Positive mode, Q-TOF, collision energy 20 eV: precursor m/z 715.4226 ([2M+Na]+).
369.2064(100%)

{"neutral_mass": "346.2169", "formula": "C19H27FN4O"}
